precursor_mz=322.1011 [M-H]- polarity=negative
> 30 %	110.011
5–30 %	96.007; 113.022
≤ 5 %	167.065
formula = C15H15F2N3O3
fragments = 113.022 C6H3F2-; 110.011 C4H2N2O2-; 96.007 C4H2NO2-
smiles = CC(c1ccc(F)c(F)c1)N(C)C(=O)Cn1[nH]c(=O)ccc1=O
instrument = Bruker timsTOF Pro 2
collision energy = 20/40 eV combined
ccs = 171.9
